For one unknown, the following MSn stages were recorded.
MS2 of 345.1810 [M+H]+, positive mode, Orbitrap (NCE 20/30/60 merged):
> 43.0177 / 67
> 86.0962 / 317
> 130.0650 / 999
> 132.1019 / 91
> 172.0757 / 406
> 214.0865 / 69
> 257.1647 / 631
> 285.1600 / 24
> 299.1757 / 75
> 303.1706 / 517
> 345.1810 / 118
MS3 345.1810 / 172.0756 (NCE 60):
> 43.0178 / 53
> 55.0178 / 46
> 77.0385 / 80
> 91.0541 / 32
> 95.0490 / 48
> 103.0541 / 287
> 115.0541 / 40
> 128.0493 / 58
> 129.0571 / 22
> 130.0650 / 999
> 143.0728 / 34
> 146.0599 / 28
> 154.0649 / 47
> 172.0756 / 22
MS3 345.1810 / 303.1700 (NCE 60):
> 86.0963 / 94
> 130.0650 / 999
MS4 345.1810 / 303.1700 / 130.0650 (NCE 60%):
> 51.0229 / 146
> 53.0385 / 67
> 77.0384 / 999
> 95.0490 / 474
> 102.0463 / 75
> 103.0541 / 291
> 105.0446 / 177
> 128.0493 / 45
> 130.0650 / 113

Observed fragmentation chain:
C19H25N2O4+, minus C8H15NO3 gives C11H10NO+
C19H25N2O4+, minus C2H2O gives C17H23N2O3+, minus C8H15NO3 gives C9H8N+
FORMULA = C19H24N2O4
SMILES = CC(=O)c1cn(CCC(=O)NC(CC(C)C)C(=O)O)c2ccccc12
